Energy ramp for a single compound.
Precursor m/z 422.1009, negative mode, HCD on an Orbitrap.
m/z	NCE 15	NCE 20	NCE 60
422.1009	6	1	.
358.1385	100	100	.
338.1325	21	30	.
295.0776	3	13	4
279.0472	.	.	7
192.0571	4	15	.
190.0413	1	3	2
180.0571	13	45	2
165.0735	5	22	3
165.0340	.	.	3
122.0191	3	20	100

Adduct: [M-H]-
Formula: C19H22FN3O3S2
Smiles: CC(C)Sc1ccc(CC(=O)Nc2cc3c(cc2F)N(C)S(=O)(=O)N3C)cc1
